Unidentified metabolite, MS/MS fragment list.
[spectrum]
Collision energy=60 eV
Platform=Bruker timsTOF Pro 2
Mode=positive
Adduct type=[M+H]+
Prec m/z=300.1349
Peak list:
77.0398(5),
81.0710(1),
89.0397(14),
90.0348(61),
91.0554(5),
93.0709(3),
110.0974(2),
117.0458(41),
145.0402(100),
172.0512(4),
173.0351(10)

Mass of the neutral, [M+H]+ basis: 300.1349 - 1.0073 = 299.1276 Da
Candidates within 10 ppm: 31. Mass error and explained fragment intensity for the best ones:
C16H17N3O3 +2.1 ppm, 100%
C10H18N7O2P +5.6 ppm, 100%
C14H14FN7 -6.2 ppm, 96%
C9H14FN9O2 +7.3 ppm, 100%
Parsimony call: C16H17N3O3 (+2.1 ppm, RDBE 10) beats C10H18N7O2P, which covers the fragments equally but needs more heteroatom kinds.
Which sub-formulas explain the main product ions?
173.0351 C9H5N2O2+, loss of C7H13NO
145.0402 C8H5N2O+, loss of C8H13NO2
117.0458 C7H5N2+, loss of C9H13NO3
90.0348 C6H4N+, loss of C10H14N2O3
89.0397 C7H5+, loss of C9H13N3O3
The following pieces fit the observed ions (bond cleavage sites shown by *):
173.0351 *C(=O)c1n[nH]c2ccccc2c1=O
145.0402 *c1n[nH]c2ccccc2c1=O
Solution: N-[(1RS,2RS&,4SR,6SR&)-6-hydroxybicyclo[2.2.1]heptan-2-yl]-4-oxo-1,4-dihydrocinnoline-3-carboxamide (C16H17N3O3), SMILES O=C(NC1CC2CC(O)C1C2)c1n[nH]c2ccccc2c1=O.
